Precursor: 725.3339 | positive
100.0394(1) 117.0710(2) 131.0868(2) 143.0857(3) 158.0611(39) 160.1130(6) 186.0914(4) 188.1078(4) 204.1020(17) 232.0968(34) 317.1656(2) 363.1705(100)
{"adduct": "[2M+H]+", "formula": "C22H22N2O3", "rdbe": "13", "smiles": "Cn1c(C(=O)N2CCC(C(=O)O)(c3ccccc3)CC2)cc2ccccc21", "name": "1-(1-methyl-1H-indole-2-carbonyl)-4-phenylpiperidine-4-carboxylic acid", "instrument": "Bruker timsTOF Pro 2", "collision_energy": "20/40/60 eV combined", "ccs": "268.3"}
